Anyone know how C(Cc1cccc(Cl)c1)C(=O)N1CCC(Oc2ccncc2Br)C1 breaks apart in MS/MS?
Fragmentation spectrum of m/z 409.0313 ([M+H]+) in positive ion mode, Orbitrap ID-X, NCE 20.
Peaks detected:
| m/z | rel. int. | ion |
|---|---|---|
| 409.0308 | 11 | C18H19BrClN2O2+ |
| 236.0836 | 25 | C13H15ClNO+ |
| 173.9547 | 73 | C5H5BrNO+ |
| 70.0649 | 100 | C4H8N+ |
